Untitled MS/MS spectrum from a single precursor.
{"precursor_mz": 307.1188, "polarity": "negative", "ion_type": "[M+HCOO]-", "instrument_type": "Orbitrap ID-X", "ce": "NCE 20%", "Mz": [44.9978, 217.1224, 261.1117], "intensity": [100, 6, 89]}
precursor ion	C16H19O6-
formula	C15H18O4
rdbe	7
class	Prenol lipids / Terpene lactones
groups	lactone; ketone; alcohol
smiles	C=C1C(=O)OC2CC3(C)C(O)C(=O)C=C(C)C3CC12
name	8-hydroxy-5,8a-dimethyl-3-methylidene-3a,4,4a,8,9,9a-hexahydrobenzo[f][1]benzofuran-2,7-dione
reported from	Helianthus grosseserratus
